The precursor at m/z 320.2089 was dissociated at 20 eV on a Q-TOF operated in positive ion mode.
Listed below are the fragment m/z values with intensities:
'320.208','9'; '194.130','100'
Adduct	[M+H]+
Neutral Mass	319.2008
Precursor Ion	C16H26N5O2+
Fragments	194.130 C10H16N3O+
Formula	C16H25N5O2
Rdbe	7
Groups	tertiary amine, piperidine
Smiles	o1c(C)nnc1C1CCCN(Cc2nc(CC(C)C)no2)C1C
